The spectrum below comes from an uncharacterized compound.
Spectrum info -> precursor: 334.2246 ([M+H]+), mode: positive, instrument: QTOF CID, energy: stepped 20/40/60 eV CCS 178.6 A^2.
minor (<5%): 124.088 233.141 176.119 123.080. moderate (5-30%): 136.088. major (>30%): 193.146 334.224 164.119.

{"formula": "C17H27N5O2", "smiles": "CC(C)(C)C(=O)NCC(=O)N1CCCC(c2nnc3n2CCC3)C1"}
